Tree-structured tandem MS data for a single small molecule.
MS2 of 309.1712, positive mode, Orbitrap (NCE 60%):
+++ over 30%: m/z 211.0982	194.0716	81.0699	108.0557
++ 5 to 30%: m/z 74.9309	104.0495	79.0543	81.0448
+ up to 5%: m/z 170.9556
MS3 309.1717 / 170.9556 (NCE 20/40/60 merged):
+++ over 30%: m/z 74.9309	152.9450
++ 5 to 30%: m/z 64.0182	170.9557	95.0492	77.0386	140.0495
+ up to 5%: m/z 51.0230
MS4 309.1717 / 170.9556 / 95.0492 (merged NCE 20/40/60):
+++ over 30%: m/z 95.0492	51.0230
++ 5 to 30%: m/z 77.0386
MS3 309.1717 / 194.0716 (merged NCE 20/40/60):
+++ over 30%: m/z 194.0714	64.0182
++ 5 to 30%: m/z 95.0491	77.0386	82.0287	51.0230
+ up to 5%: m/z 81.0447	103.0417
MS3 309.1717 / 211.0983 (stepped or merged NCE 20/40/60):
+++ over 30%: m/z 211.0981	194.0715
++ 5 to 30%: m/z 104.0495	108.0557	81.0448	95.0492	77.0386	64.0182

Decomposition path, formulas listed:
C18H21N4O+, minus C6H13NO gives C12H8N3+
C18H21N4O+, minus C6H10O gives C12H11N4+
1. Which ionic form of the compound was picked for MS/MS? [M+H]+
2. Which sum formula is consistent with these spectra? C18H20N4O
3. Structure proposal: OC1CCC(Nc2nc(-c3ccccc3)nc3[nH]ccc23)CC1
4. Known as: Derenofylline
